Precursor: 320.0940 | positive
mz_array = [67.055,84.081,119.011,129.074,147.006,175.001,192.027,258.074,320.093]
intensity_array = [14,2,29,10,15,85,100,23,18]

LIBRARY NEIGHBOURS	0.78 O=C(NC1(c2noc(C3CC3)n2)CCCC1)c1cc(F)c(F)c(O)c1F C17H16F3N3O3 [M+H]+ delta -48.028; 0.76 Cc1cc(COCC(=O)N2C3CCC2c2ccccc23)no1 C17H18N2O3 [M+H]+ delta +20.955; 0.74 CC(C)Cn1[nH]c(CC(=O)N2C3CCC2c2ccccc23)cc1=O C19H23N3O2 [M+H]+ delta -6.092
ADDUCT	[M+H]+
CANDIDATE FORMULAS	C14H16F3NO2S (+4.2 ppm), C19H13NO4 (+7.1 ppm), C12H16F2N3O3P (-9.4 ppm); 59 CHNOPSFCl formulas within 10 ppm
FORMULA	C14H16F3NO2S
FRAGMENTS	258.074 C12H11F3NO2+; 147.006 C6H2F3O+; 129.074 C7H13S+; 119.011 C5H2F3+; 67.055 C5H7+
RDBE	6
GROUPS	amide, phenol, thioether, benzene ring, aryl fluoride
SMILES	CCSC1CCC(NC(=O)c2cc(F)c(F)c(O)c2F)C1
INSTRUMENT	Bruker timsTOF Pro 2
COLLISION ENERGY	stepped 20/40/60 eV
CCS	167.4
